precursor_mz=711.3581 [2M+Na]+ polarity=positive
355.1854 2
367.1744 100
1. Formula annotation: C18H24N4O3
2. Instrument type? Bruker timsTOF Pro 2
3. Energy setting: 20 eV
4. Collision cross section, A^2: 256.6
